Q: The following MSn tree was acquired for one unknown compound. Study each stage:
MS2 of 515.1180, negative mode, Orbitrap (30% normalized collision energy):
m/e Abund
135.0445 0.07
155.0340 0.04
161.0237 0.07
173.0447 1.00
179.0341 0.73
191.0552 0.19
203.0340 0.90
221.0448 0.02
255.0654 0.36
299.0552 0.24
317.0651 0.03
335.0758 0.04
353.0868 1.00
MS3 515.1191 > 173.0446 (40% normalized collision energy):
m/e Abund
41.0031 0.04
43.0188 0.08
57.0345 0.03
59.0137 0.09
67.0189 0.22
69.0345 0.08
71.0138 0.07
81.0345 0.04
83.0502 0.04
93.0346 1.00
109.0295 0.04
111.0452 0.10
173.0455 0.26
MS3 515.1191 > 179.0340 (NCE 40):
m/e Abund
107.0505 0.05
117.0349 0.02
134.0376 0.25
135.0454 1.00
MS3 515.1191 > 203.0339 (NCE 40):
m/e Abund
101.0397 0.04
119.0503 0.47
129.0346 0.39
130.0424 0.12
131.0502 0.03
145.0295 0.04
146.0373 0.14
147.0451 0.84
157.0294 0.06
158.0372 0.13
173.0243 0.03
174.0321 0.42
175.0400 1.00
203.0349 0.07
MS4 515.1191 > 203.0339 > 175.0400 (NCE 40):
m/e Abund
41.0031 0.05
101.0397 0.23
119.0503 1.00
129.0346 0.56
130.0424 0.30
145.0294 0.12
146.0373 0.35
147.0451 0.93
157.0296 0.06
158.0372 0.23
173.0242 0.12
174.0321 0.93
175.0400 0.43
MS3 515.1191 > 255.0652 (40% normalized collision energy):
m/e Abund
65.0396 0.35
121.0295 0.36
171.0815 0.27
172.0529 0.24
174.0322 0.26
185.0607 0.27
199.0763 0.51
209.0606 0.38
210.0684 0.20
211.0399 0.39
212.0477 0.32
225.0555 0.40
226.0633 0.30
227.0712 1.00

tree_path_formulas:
C25H23O12- -(C18H14O7)-> C7H9O5-
C25H23O12- -(C16H16O8)-> C9H7O4-
C25H23O12- -(C14H16O8)-> C11H7O4- -(CO)-> C10H7O3-
C25H23O12- -(C10H12O8)-> C15H11O4-
1. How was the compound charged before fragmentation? [M-H]-
2. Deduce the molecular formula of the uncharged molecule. C25H24O12
3. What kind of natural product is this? Shikimates and Phenylpropanoids; Phenylpropanoids (C6-C3)
4. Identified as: 1,4-Dicaffeoylquinic acid
5. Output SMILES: O=C(C=Cc1ccc(O)c(O)c1)OC1C(O)CC(OC(=O)C=Cc2ccc(O)c(O)c2)(C(=O)O)CC1O
6. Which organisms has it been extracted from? Echinacea angustifolia, Echinacea purpurea, Echinacea pallida, Cynara cardunculus, among others
